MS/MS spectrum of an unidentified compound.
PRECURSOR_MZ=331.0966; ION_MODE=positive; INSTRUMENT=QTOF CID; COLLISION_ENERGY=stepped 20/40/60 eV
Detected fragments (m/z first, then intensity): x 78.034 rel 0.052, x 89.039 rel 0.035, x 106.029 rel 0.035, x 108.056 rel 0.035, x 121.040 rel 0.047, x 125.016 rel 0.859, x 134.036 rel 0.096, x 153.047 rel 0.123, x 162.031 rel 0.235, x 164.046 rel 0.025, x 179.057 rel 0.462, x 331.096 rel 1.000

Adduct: [M+H]+
Precursor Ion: C16H16ClN4O2+
Formula: C16H15ClN4O2
Groups: amide; benzene ring; pyridine; aryl chloride
Smiles: CCC(NC(=O)c1ccc2n[nH]c(=O)n2c1)c1cccc(Cl)c1
